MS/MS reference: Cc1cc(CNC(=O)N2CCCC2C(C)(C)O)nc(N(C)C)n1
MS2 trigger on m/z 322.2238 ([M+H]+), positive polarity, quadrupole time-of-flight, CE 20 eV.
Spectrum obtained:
m/z;I(rel) (%);annotation
322.224;31;C16H28N5O2+
304.213;8;C16H26N5O+
193.109;100;C9H13N4O+
130.123;14;C7H16NO+
112.113;3;C7H14N+
CCS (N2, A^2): 179.5
